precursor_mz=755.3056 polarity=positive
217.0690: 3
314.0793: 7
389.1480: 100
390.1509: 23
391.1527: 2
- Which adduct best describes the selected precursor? [2M+Na]+
- Neutral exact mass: 366.1580
- Which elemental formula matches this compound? C21H22N2O4
- Annotated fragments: 389.1480 C21H22N2NaO4+, 314.0793 C18H13NNaO3+
- Please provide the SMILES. Cc1ccccc1-c1cnc(COc2cccc(C(=O)NCC(C)O)c2)o1
- Instrument: Bruker timsTOF Pro 2
- Collision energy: 60 eV
- CCS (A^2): 259.3
